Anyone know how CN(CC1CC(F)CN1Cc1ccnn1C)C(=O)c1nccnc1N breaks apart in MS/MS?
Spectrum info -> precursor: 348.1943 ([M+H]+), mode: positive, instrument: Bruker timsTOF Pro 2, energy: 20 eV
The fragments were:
348.194;100 C16H23FN7O+
95.060;59 C5H7N2+
196.125;53 C10H15FN3+
330.184;20 C16H21FN7+
317.152;11 C15H18FN6O+
223.100;7 C10H12FN4O+
274.130;4
266.142;3 C12H17FN5O+
Ion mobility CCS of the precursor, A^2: 175.3
